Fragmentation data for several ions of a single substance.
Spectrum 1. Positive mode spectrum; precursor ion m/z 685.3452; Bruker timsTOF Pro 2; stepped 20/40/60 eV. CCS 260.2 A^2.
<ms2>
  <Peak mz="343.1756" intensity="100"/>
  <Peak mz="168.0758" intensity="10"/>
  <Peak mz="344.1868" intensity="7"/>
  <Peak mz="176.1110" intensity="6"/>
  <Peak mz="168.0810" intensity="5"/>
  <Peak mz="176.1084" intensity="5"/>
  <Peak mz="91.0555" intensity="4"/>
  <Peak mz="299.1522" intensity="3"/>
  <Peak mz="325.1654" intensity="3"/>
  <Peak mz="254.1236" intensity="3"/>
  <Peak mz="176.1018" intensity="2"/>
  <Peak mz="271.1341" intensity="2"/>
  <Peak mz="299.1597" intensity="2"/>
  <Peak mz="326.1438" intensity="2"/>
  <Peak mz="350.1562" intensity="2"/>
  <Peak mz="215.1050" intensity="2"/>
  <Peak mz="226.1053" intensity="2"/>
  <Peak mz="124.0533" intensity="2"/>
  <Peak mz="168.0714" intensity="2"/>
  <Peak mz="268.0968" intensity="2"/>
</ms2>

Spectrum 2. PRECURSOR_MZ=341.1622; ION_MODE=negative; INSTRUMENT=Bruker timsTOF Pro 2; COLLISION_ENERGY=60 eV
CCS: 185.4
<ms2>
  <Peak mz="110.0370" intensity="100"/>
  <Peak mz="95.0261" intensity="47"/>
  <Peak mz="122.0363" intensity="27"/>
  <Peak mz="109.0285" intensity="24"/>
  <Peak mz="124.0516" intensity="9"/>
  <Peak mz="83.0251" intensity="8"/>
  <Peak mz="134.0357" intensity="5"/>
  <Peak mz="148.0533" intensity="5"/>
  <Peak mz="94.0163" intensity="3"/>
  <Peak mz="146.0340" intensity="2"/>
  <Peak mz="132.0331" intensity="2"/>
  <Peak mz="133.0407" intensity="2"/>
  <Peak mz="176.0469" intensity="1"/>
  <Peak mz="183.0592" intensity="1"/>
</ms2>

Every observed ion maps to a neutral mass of 342.1690 from 685.3452 as [2M+H]+; 342.1695 from 341.1622 as [M-H]-.
- Predicted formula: C18H22N4O3
- Fragment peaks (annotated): from the [2M+H]+ precursor, 343.1756 C18H23N4O3+; 176.1084 C11H14NO+; 168.0810 C12H10N+; 168.0758 C7H10N3O2+; 91.0555 C7H7+
- Can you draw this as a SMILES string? CN1C(=O)CC(CNc2cncc(OCCO)n2)C1c1ccccc1
